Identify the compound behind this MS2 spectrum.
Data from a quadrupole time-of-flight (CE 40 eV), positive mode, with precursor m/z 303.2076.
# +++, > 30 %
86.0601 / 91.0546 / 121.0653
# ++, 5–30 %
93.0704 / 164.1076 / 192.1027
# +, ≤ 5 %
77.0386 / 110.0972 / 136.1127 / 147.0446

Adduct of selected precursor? [M+H]+
Neutral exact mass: 302.1994
Precursor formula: C18H27N2O2+
Fragmentation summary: 121.0653 C8H9O+; 91.0546 C7H7+; 86.0601 C4H8NO+
Which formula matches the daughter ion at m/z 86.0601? C4H8NO+
Loss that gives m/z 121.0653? C10H18N2O
Which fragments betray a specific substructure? 91.0546 = benzyl/tropylium
What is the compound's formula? C18H26N2O2
Hydrogen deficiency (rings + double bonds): 7
List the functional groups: amide, tertiary amine, benzene ring, piperidine
Structural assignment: C=CC1CCN(Cc2ccccc2OCC(=O)N(C)C)CC1
